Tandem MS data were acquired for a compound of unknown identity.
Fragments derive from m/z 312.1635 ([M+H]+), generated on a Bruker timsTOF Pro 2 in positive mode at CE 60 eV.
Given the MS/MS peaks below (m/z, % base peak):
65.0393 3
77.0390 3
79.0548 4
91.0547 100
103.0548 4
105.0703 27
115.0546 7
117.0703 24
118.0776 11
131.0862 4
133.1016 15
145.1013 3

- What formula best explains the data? C16H25NO3S
- SMILES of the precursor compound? CC(C)c1ccc(CCCNC(=O)CS(=O)(=O)CC)cc1
